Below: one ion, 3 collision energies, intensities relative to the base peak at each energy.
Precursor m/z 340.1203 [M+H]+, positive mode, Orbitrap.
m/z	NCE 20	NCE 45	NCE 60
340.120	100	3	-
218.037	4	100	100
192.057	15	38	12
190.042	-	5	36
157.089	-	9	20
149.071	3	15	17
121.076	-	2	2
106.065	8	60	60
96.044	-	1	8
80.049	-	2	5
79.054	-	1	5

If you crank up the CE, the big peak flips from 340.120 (C19H19ClN3O+) to 218.037 (C12H9ClNO+).
fragments: 218.037 C12H9ClNO+; 192.057 C11H11ClN+; 190.042 C11H9ClN+; 157.089 C11H11N+; 149.071 C8H9N2O+; 106.065 C7H8N+
formula: C19H18ClN3O
smiles: CC(NC(=O)c1cc(-c2ccc(Cl)cc2)cn1C)c1cccnc1
name: 4-(4-CHLOROPHENYL)-1-METHYL-N-[1-(PYRIDIN-3-YL)ETHYL]-1H-PYRROLE-2-CARBOXAMIDE
